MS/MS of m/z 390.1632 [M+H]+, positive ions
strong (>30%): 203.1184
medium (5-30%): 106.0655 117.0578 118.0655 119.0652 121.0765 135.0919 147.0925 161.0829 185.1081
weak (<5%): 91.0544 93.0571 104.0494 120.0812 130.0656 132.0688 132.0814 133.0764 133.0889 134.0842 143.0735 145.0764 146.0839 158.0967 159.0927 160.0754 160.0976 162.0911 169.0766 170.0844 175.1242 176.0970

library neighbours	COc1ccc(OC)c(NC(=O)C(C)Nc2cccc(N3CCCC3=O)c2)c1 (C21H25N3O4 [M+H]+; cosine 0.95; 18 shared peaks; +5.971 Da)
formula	C20H21F2N3O3
fragments	203.1184 C12H15N2O+, 185.1081 C9H14FN2O+, 161.0829 C10H11NO+, 118.0655 C8H8N+, 106.0655 C7H8N+
groups	amide; lactam; aniline nitrogen; benzene ring
smiles	CC(Nc1cccc(N2CCCC2=O)c1)C(=O)Nc1ccccc1OC(F)F
instrument	Bruker timsTOF Pro 2
collision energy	60 eV
ccs	192.0
